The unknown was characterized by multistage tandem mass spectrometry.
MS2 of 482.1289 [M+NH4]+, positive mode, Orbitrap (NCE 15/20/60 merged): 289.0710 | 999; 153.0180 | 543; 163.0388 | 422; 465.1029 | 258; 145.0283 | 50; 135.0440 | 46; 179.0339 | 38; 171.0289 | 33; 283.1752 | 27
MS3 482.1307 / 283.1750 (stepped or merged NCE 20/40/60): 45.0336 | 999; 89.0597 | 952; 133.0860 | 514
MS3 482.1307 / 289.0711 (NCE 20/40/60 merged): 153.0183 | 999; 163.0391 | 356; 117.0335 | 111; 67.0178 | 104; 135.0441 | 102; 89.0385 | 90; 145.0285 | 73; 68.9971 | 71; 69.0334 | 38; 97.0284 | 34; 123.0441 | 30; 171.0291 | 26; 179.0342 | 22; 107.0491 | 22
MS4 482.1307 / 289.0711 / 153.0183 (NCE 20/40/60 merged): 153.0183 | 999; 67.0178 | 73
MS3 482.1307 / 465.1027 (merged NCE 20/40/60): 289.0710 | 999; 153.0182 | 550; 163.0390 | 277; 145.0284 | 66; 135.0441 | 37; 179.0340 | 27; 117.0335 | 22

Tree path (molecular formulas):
C21H24NO12+, minus C6H11NO6 gives C15H13O6+, minus C8H8O2 gives C7H5O4+
C21H24NO12+, minus H3N gives C21H21O12+
Formula: C21H20O12
Np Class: Shikimates and Phenylpropanoids; Flavonoids; Flavanones
Name: Eriodictyol 7-O-glucuronide
Smiles: c12c(O)cc(OC3OC(C(=O)O)C(O)C(O)C3O)cc1OC(c1ccc(O)c(O)c1)CC2=O
Main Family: Asteraceae
